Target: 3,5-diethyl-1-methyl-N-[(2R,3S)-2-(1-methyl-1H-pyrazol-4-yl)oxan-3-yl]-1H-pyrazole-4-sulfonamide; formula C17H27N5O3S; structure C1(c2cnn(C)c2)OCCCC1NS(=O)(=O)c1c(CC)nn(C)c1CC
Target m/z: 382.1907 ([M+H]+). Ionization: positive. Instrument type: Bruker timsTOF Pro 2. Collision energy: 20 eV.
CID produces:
98.0608 = 6 "C5H8NO+", 163.0879 = 8 "C9H11N2O+", 164.1195 = 11 "C9H14N3+", 165.1032 = 100 "C9H13N2O+", 180.1145 = 9 "C9H14N3O+", 181.1221 = 59,
185.0752 = 28 "C8H13N2OS+", 201.0701 = 66, 218.0960 = 7 "C8H16N3O2S+", 236.1756 = 8, 300.1381 = 35 "C13H22N3O3S+", 382.1912 = 32 "C17H28N5O3S+"
CCS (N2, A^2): 190.2
